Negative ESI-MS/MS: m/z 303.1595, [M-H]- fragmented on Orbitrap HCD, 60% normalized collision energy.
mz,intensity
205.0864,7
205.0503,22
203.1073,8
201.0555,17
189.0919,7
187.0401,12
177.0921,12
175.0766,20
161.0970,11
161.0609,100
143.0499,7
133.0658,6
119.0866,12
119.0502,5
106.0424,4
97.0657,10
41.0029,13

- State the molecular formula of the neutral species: C18H24O4
- Compound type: Benzoic acids and derivatives
- What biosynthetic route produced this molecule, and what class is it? Shikimates and Phenylpropanoids > Coumarins > Isocoumarins
- Predicted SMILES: C(=CC)CCC1Cc2cc(O)c(CCCC)c(O)c2C(=O)O1
- Structure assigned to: (R)-7-butyl-6,8-dihydroxy-3-[(3E)-pent-3-en-1-yl]-3,4-dihydroisochromen-1-one
- Isolated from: Crassocephalum crepidioides
